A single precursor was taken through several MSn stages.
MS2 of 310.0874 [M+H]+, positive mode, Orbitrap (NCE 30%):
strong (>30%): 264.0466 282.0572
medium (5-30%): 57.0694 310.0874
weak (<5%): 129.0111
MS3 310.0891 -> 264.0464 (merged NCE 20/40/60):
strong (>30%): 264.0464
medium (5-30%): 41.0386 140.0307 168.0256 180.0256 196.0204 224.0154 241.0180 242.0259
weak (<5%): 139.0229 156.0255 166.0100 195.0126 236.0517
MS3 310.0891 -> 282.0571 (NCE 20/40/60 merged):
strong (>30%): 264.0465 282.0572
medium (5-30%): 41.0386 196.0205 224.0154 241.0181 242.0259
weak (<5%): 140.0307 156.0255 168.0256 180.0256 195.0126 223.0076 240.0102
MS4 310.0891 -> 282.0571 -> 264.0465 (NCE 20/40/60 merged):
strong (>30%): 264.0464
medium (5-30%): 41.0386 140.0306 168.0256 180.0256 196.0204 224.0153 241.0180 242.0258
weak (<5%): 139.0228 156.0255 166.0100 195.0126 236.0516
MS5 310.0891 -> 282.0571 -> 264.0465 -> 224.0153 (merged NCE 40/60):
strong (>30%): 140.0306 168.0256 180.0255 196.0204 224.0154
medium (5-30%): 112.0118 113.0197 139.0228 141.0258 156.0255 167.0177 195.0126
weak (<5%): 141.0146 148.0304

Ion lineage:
C15H14F2NO4+ -(C2H6O)-> C13H8F2NO3+
C15H14F2NO4+ -(C2H4)-> C13H10F2NO4+ -(H2O)-> C13H8F2NO3+ -(C3H4)-> C10H4F2NO3+
1. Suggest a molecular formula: C15H13F2NO4
2. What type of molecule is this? Organoheterocyclic compounds > Quinolines and derivatives > Quinolones and derivatives
3. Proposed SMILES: CCOC(=O)c1cn2c3c(c(F)c(F)cc3c1=O)OCC2C
